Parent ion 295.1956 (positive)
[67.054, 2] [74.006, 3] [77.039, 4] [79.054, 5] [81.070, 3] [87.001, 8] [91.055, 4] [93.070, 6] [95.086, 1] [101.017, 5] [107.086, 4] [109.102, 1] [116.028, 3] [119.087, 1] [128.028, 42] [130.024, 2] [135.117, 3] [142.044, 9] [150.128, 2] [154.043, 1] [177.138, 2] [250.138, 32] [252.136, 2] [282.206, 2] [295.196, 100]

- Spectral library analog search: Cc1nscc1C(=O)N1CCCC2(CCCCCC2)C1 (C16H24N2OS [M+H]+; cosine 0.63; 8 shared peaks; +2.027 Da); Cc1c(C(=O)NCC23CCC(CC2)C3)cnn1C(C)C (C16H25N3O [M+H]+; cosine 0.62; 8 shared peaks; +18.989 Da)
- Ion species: [M+H]+
- Molecular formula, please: C15H26N4S
- Inferred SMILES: Cc1nsc(N2CCC3(CCC(N(C)C)CC3)CC2)n1
- Which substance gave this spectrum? N,N-dimethyl-3-(3-methyl-1,2,4-thiadiazol-5-yl)-3-azaspiro[5.5]undecan-9-amine
- Instrument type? Bruker timsTOF Pro 2
- Which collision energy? 20/40/60 eV combined
- Collision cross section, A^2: 181.1
